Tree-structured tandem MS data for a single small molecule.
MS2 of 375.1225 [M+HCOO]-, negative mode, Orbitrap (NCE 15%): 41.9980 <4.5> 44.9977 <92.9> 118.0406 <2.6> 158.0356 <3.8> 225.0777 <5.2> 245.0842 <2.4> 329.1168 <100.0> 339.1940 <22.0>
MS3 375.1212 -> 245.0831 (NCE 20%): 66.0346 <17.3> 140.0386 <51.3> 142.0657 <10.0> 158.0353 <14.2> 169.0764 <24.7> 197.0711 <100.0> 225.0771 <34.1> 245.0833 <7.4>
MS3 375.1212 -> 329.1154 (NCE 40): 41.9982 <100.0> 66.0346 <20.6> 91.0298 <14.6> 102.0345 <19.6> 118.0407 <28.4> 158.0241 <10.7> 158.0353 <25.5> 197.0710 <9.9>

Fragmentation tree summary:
C16H16FN6O4- -(CH2O2)-> C15H14FN6O2-
Assigned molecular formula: C15H15FN6O2. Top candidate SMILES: Cc1noc(C2CC(F)CN2C(=O)Cn2nnc3ccccc32)n1.
